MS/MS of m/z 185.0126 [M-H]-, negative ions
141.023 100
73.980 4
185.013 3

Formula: C7H7ClN2O2
Neutral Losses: CO2 (carbon dioxide) to 141.023
Smiles: O=C(O)c1n[nH]c(C2CC2)c1Cl
Instrument: Orbitrap ID-X
Collision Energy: NCE 15
